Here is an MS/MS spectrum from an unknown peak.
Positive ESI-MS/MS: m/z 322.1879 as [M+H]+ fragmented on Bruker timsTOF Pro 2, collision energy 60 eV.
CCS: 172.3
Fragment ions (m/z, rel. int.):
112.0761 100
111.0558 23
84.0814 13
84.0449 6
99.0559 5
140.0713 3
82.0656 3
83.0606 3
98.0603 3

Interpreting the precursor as [M+H]+ gives M = 322.1879 - 1.0073, i.e. 321.1806 Da.
16 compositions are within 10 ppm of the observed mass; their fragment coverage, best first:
C15H23N5O3 +1.7 ppm, 100%
C12H24FN5O4 -1.9 ppm, 100%
C13H28N3O4P -3.5 ppm, 100%
C10H24ClN9O +4.3 ppm, 100%
Parsimony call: C15H23N5O3 (+1.7 ppm, RDBE 7) beats C12H24FN5O4, which covers the fragments equally but needs more heteroatom kinds.
Sub-formulas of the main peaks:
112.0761 C6H10NO+, loss of C9H14N4O2
111.0558 C5H7N2O+, loss of C10H17N3O2
99.0559 C4H7N2O+, loss of C11H17N3O2
84.0814 C5H10N+, loss of C10H14N4O3
84.0449 C4H6NO+, loss of C11H18N4O2
Fragment-to-structure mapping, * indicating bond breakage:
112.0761 *CN1CC(*)OC(C)C1
Solution: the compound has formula C15H23N5O3 and SMILES Cc1nnc(C2CN(Cc3nc(CC(C)C)no3)CC(C)O2)o1.
